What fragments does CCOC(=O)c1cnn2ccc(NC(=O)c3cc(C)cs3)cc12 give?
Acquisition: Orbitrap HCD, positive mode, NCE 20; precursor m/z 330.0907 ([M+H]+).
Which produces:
{330.090, 100} C16H16N3O3S+, {284.049, 18} C14H10N3O2S+, {302.059, 15} C14H12N3O3S+, {125.005, 14} C6H5OS+
